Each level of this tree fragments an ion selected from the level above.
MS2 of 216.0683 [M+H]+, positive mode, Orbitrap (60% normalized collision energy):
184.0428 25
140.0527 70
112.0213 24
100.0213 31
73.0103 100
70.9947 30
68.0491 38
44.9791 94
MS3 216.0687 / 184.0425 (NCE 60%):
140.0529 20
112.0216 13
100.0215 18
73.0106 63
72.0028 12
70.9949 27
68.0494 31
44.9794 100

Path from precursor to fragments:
C9H14NO3S+, minus CH4O gives C8H10NO2S+
Composition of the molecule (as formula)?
C9H13NO3S
Which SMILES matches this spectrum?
COC(C)(C)c1nc(C)c(C(=O)O)s1
